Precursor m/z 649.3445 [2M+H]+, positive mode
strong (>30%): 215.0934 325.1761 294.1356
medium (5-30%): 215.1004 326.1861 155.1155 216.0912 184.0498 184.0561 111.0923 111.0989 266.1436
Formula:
C17H20N6O
From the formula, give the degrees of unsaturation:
11
Give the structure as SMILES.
Cc1nn(C)c(C)c1C1C(Nc2ccc(C#N)cn2)CC(=O)N1C
MS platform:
Bruker timsTOF Pro 2
CE:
40 eV
Collision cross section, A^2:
256.5
